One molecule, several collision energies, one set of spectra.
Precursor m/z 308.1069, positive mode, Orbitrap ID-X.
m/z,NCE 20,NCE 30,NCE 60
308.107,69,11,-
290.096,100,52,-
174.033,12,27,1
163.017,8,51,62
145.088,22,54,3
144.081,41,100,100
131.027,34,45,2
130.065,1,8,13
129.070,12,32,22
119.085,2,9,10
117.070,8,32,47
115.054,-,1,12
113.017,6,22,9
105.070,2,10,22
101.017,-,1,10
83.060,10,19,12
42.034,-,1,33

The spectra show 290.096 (C14H16N3O2S+) as the strongest signal at low energy, with 144.081 (C10H10N+) taking its place at high energy.
{"adduct": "[M+H]+", "fragments": "290.096 C14H16N3O2S+, 174.033 C5H8N3O2S+, 145.088 C10H11N+, 144.081 C10H10N+, 130.065 C9H8N+, 129.070 C10H9+, 119.085 C9H11+, 117.070 C9H9+", "formula": "C14H17N3O3S", "smiles": "Cn1cnc(S(=O)(=O)NCC2Cc3ccccc3CO2)c1"}
